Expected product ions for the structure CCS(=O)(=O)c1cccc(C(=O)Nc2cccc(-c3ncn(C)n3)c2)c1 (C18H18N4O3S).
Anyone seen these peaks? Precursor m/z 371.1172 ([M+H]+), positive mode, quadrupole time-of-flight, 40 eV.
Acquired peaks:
[105.0341 0.99],
[141.0012 0.11],
[168.9960 0.14],
[197.0277 1.00],
[276.1010 0.88],
[278.1165 0.12],
[307.0653 0.24],
[371.1182 0.69]
